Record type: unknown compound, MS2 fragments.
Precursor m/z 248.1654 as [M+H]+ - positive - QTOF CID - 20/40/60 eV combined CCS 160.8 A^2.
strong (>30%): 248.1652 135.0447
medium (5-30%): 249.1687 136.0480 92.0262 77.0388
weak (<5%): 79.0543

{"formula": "C15H21NO2", "smiles": "COc1ccccc1C(=O)NCC1CCCCC1"}
